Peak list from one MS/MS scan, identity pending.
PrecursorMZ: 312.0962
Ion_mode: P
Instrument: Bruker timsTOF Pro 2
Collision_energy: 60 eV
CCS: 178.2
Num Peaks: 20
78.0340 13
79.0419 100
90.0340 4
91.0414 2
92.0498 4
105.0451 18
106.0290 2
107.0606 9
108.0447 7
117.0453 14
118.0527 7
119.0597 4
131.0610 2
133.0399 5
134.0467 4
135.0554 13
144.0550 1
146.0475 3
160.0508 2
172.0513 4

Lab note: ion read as [M+H]+, so M = 312.0962 - 1.0073 = 311.0889 Da.
Accurate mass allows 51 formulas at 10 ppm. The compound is C14H12F3N3O2 (+2.5 ppm, 9 rings plus double bonds).
Fragment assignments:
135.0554 C7H7N2O+, loss of C7H6F3NO
117.0453 C7H5N2+, loss of C7H8F3NO2
105.0451 C6H5N2+, loss of C8H8F3NO2
79.0419 C5H5N+, loss of C9H8F3N2O2
78.0340 C5H4N+, loss of C9H9F3N2O2
Conclusion: 2-(pyridin-3-yl)-N-[1-(2,2,2-trifluoroethyl)cyclopropyl]-1,3-oxazole-4-carboxamide, C14H12F3N3O2, O=C(NC1(CC(F)(F)F)CC1)c1coc(-c2cccnc2)n1.
